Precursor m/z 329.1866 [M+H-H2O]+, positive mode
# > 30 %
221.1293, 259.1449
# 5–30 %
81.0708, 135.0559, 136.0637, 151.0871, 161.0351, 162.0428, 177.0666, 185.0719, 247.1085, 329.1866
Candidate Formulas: C19H26N2O4 (+1.8 ppm), C9H24F2N8O4 (+3.0 ppm), C19H26F4O (-6.0 ppm); 38 CHNOPSFCl formulas within 10 ppm
Formula: C19H26N2O4
Smiles: CN1C(=O)C(C)(C)COc2ccc(NC(=O)CC3(O)CCCC3)cc21
Instrument: Bruker timsTOF Pro 2
Collision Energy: stepped 20/40/60 eV
Ccs: 186.8
